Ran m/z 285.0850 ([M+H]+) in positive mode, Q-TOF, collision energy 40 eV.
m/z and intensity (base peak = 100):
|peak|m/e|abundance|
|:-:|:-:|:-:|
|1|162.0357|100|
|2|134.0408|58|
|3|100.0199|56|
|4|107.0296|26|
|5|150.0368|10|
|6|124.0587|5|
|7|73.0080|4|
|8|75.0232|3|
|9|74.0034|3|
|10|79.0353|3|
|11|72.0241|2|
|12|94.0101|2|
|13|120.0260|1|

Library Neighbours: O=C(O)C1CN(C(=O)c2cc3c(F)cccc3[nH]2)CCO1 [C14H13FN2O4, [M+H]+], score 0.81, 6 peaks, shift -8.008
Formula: C13H11F3N2O2
Fragments: 150.0368 C5H6F2NO2+; 134.0408 C5H6F2NO+; 100.0199 C4H3FNO+
Smiles: O=C(c1cc2cc(F)ccc2[nH]1)N1CC(O)(C(F)F)C1
